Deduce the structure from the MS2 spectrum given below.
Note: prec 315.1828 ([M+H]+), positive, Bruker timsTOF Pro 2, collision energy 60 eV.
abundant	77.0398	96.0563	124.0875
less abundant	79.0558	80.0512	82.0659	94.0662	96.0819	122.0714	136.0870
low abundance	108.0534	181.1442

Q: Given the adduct [M+H]+, what is the neutral mass? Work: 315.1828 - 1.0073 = 314.1755 Da.
Formula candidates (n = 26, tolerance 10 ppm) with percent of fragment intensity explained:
C14H23FN4O3 +0.3 ppm, 100%
C17H22N4O2 +4.0 ppm, 99%
C12H20F2N8 -7.6 ppm, 100%
Product-ion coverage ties C17H22N4O2 with C12H20F2N8; formula assigned as C17H22N4O2 (+4.0 ppm, RDBE 9).
Fragment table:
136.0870 C7H10N3+, loss of C10H13NO2
124.0875 C6H10N3+, loss of C11H13NO2
96.0819 C6H10N+, loss of C11H13N3O2
96.0563 C4H6N3+, loss of C13H17NO2
94.0662 C6H8N+, loss of C11H15N3O2
82.0659 C5H8N+, loss of C12H15N3O2
80.0512 C5H6N+, loss of C12H17N3O2
79.0558 C6H7+, loss of C11H16N4O2
77.0398 C6H5+, loss of C11H18N4O2; phenyl
Structure: CCn1cnnc1C1CCN(C(=O)COc2ccccc2)CC1 (C17H22N4O2).
